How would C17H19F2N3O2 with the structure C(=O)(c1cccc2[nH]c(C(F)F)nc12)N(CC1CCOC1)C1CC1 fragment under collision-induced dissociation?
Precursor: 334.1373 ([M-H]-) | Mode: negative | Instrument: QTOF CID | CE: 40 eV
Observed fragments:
166.0347 (100), 167.0614 (44), 181.0764 (15), 202.0422 (58), 222.0512 (13), 294.1146 (15), 314.1300 (31), 334.1365 (81)
Ion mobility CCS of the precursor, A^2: 173.3
